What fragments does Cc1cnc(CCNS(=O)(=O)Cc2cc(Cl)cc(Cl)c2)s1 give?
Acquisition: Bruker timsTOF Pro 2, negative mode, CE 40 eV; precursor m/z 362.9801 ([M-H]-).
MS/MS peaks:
Major, above 30% of base peak | 78.973,112.023,158.977,237.949
Moderate, 5-30% | 64.969,77.964,91.981,110.007,222.941
